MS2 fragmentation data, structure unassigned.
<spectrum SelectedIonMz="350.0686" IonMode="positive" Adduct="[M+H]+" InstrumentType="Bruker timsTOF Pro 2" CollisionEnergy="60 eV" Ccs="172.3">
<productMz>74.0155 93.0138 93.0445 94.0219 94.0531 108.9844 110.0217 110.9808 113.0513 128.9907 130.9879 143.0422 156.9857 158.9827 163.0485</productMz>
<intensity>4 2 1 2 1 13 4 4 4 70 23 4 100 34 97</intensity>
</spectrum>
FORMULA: C14H12ClF4N3O
SMILES: CN(Cc1nccn1CC(F)(F)F)C(=O)c1ccc(Cl)cc1F
NAME: 4-chloro-2-fluoro-N-methyl-N-{[1-(2,2,2-trifluoroethyl)-1H-imidazol-2-yl]methyl}benzamide
